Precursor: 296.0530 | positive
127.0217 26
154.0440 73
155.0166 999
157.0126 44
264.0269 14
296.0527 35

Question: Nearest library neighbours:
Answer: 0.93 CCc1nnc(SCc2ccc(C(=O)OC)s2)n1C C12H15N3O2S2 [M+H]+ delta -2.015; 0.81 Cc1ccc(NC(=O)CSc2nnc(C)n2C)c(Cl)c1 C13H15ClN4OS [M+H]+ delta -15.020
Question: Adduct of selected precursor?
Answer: [M+H]+
Question: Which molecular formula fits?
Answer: C12H13N3O2S2
Question: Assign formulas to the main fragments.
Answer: 155.0166 C7H7O2S+, 154.0440 C6H8N3S+
Question: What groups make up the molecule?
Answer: ester, methoxy, thioether, thiophene
Question: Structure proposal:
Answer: COC(=O)c1ccc(CSc2nnc(C3CC3)[nH]2)s1
Question: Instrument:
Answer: Bruker timsTOF Pro 2
Question: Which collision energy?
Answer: 20 eV
Question: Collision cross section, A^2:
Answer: 163.6
